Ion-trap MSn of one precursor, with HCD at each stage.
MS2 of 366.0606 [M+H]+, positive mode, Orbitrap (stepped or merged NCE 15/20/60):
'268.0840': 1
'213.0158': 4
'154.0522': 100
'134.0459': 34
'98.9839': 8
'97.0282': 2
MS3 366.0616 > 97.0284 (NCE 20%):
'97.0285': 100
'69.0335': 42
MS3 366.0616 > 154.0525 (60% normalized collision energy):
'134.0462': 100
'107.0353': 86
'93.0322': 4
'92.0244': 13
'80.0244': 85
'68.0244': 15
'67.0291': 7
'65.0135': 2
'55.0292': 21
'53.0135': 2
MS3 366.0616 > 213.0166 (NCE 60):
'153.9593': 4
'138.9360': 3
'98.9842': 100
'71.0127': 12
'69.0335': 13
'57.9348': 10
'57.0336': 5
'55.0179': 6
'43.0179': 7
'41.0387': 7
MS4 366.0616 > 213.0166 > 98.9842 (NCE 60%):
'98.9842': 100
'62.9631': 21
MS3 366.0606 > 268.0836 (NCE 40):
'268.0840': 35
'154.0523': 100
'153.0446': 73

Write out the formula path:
C10H14FN5O7P+ -(C5H9FN5O5P)-> C5H5O2+
C10H14FN5O7P+ -(C5H9O7P)-> C5H5FN5+
C10H14FN5O7P+ -(H3O4P)-> C10H11FN5O3+
FORMULA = C10H13FN5O7P
SMILES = Nc1nc(F)nc2c1ncn2C1OC(COP(=O)(O)O)C(O)C1O
NAME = fludarabine phosphate
